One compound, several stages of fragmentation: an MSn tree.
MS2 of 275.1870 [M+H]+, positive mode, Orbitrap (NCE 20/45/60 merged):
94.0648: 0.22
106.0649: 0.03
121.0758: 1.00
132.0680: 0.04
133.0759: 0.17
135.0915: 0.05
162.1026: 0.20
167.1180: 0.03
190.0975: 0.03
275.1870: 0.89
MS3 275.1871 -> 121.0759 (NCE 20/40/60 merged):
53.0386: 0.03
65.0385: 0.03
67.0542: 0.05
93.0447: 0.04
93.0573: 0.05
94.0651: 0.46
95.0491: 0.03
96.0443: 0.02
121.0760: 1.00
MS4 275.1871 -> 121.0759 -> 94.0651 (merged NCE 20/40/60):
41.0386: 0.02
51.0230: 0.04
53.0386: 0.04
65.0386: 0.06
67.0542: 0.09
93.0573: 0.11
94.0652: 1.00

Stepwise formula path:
C15H23N4O+ -(C8H14N2O)-> C7H9N2+ -(CHN)-> C6H8N+
{"formula": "C15H22N4O", "smiles": "Nc1ccnc2c1CN(CC(=O)NCC1CCC1)CC2"}
